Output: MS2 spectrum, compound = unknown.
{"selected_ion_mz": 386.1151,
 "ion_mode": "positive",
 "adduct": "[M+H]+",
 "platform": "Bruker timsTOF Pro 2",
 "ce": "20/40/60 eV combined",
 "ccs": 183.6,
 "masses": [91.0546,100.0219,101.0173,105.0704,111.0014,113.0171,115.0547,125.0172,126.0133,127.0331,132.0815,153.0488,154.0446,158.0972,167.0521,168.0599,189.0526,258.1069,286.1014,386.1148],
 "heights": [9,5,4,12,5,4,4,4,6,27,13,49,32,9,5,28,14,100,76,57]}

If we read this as [M+H]+, the neutral should be 386.1151 - 1.0073 = 385.1078 Da.
Formula: C17H18F3N3O2S, +1.7 ppm, RDBE 9 (one of 140 candidates at 10 ppm).
Annotated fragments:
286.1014 C15H16N3OS+, loss of C2H3F3O
189.0526 C9H8F3O+, loss of C8H11N3OS
125.0172 C5H5N2S+, loss of C12H14F3NO2
113.0171 C4H5N2S+, loss of C13H14F3NO2
111.0014 C4H3N2S+, loss of C13H16F3NO2
105.0704 C8H9+, loss of C9H10F3N3O2S
91.0546 C7H7+, loss of C10H12F3N3O2S; benzyl/tropylium
Correct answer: O=C(C(OCC(F)(F)F)c1ccccc1)N1CCN(c2nccs2)CC1 with formula C17H18F3N3O2S
